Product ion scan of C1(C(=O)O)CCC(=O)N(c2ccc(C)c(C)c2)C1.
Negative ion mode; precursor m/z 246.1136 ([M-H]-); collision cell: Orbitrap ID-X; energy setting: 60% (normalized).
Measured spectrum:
(120.0814, 100) (69.0340, 10) (41.0029, 6)
